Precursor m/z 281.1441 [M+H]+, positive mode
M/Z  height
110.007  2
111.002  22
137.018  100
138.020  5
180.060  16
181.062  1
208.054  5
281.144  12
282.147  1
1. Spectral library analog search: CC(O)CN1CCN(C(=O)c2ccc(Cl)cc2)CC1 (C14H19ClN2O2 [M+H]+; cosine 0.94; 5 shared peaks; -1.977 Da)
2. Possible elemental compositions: C11H25N2O2PS (-2.2 ppm), C18H17FN2 (-2.7 ppm), C13H20N4OS (+3.7 ppm), C10H16N8O2 (-10.0 ppm); 20 CHNOPSFCl formulas within 10 ppm
3. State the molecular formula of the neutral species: C13H20N4OS
4. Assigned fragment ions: 208.054 C9H10N3OS+, 180.060 C8H10N3S+, 137.018 C6H5N2S+
5. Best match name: N-tert-butyl-2-[({imidazo[2,1-b][1,3]thiazol-6-yl}methyl)(methyl)amino]acetamide
6. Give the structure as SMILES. CN(CC(=O)NC(C)(C)C)Cc1cn2ccsc2n1
7. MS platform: Bruker timsTOF Pro 2
8. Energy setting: stepped 20/40/60 eV
